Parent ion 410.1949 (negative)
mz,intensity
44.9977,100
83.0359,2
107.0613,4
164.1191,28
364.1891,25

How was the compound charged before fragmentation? [M+HCOO]-
Possible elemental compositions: C21H26F3NO (+0.1 ppm), C19H23N7O (+0.8 ppm), C16H32FN3OS2 (-1.1 ppm), C11H24F5N7O (+1.2 ppm), C16H24FN7O2 (-2.3 ppm); 22 CHNOPSFCl formulas within 5 ppm
Formula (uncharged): C19H23N7O
Assign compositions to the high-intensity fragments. 364.1891 C19H22N7O-, 164.1191 C9H14N3-, 107.0613 C6H7N2-
Substructures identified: urea, benzene ring, piperidine, pyrazole
Predicted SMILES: C1CN(C(=O)Nc2cccc(-c3ncn(C)n3)c2)CCC1c1cn[nH]c1C
MS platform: Orbitrap ID-X, MSn scans merged into one pseudo-MS2
CE: NCE 15/20/40/60 merged
